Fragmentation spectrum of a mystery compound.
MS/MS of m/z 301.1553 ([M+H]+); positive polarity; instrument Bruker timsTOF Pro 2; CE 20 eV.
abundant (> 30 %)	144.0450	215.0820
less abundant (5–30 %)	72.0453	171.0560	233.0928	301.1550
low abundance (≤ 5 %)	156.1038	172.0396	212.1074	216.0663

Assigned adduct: [M+H]+. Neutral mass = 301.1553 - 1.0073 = 300.1480 Da.
Mass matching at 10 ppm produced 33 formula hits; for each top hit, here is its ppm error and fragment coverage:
C10H20N8OS -0.2 ppm, 72%
C8H22FN6O3P +1.7 ppm, 99%
C17H20N2O3 +2.1 ppm, 100%
C9H24N4O5S +4.3 ppm, 75%
C12H21ClN6O +5.0 ppm, 71%
The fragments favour C17H20N2O3 (+2.1 ppm; RDBE 9).
Can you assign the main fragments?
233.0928 C12H13N2O3+, loss of C5H8
215.0820 C12H11N2O2+, loss of C5H10O
171.0560 C10H7N2O+, loss of C7H14O2
144.0450 C9H6NO+, loss of C8H15NO2
72.0453 C3H6NO+, loss of C14H15NO2
Rough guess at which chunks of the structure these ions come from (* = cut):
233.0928 *OCCN(*)C(=O)c1cc(-c2ccccc2)no1
215.0820 *CCN(*)C(=O)c1cc(-c2ccccc2)no1
144.0450 *c1cc(-c2ccccc2)no1
The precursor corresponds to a C17H20N2O3 species with structure CCC1(C)COCCN1C(=O)c1cc(-c2ccccc2)no1.
